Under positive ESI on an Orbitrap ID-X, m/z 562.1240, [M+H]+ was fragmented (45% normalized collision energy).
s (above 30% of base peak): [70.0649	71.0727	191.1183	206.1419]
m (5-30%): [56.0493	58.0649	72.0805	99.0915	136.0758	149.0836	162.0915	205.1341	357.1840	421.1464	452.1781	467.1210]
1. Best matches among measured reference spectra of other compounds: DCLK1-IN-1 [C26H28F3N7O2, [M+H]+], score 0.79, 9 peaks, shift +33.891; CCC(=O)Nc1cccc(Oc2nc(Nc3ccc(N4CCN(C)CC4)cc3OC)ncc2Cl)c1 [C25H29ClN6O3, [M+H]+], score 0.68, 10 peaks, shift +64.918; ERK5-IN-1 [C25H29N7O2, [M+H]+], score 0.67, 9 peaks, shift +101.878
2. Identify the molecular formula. C23H28BrN7O3S
3. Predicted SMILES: CNS(=O)(=O)c1ccccc1Nc1nc(Nc2ccc(N3CCN(C)CC3)cc2OC)ncc1Br
4. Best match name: ALK inhibitor 1
